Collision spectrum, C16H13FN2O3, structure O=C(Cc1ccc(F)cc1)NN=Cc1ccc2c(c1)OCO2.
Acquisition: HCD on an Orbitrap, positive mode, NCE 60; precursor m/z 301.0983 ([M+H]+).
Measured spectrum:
strong (>30%): 65.0383 109.0444 148.0389 149.0342
medium (5-30%): 90.0335 97.0444 121.0281 124.0553 139.0387 165.0656
weak (<5%): 43.0289 80.0491 95.0125 95.0488 118.0284 123.0236 135.0550 150.0546 152.0504 154.0658
